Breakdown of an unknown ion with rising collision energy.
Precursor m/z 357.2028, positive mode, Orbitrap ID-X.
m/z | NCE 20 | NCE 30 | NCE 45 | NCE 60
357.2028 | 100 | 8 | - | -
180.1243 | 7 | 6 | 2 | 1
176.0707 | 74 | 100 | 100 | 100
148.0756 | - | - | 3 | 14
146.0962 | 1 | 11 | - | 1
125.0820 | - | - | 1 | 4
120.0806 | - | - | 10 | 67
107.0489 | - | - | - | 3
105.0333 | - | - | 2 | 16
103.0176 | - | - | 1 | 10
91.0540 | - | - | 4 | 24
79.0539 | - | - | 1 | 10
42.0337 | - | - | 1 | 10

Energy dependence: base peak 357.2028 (C18H25N6O2+) at low CE -> 176.0707 (C10H10NO2+) at high CE.
{"adduct": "[M+H]+", "formula": "C18H24N6O2", "smiles": "O=C(c1ccc(C(=O)N2CCC(c3nc(N)n(C)n3)CC2)cc1)N(C)C"}
